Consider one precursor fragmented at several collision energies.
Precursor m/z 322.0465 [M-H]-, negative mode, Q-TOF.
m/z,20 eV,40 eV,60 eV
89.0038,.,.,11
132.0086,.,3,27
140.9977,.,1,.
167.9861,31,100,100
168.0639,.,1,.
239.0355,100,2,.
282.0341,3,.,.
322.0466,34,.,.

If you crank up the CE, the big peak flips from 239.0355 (C11H10ClNO3-) to 167.9861 (C7H3ClNO2-).
What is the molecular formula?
C13H13ClF3NO3
Best-matching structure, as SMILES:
O=C(Nc1ccc(OCC(F)(F)F)c(Cl)c1)C1CCCO1
